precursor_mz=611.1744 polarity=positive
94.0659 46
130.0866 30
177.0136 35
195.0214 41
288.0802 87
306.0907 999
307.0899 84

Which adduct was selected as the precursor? [2M+H]+
Neutral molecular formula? C14H15N3O3S
SMILES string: O=C(O)C1CCN(C(=O)c2cc(-c3cccs3)[nH]n2)CC1
Instrument: Bruker timsTOF Pro 2
Collision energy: 40 eV
CCS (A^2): 235.6
